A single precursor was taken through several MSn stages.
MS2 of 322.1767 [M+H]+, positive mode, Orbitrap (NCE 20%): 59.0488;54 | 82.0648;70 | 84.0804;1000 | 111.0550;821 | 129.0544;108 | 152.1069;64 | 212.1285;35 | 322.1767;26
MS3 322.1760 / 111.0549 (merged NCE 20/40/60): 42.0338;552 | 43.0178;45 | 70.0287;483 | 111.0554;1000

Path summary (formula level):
C16H24N3O4+, minus C11H17NO3 gives C5H7N2O+
1. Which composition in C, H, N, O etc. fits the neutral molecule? C16H23N3O4
2. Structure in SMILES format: O(c1ccnc(C)n1)C1CCN(C(=O)C(C)(C)OC(C)=O)CC1
